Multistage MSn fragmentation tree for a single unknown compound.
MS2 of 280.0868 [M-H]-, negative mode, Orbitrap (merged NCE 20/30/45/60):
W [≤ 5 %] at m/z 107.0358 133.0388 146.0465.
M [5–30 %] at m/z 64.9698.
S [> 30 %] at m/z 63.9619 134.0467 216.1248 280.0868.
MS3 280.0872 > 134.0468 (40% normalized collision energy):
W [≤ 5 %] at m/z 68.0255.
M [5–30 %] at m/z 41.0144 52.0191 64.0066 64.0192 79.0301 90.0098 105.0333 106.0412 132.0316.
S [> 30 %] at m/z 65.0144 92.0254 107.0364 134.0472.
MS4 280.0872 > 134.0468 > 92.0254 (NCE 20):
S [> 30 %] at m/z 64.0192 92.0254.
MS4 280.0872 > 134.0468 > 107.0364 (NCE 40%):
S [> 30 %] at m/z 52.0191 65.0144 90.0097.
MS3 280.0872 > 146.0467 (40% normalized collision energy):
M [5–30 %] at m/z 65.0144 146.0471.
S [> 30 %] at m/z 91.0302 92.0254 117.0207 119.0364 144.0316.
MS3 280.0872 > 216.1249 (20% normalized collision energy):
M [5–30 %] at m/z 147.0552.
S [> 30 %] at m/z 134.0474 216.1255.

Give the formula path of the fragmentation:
C11H14N5O2S- -(C6H10O2S)-> C5H4N5- -(CH2N2)-> C4H2N3-
C11H14N5O2S- -(C6H10O2S)-> C5H4N5- -(CHN)-> C4H3N4-
C11H14N5O2S- -(C5H10O2S)-> C6H4N5-
C11H14N5O2S- -(O2S)-> C11H14N5-
Candidate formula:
C11H15N5O2S
Q: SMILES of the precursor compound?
O=S1(=O)CCC(CNc2ncnc3[nH]ncc23)CC1
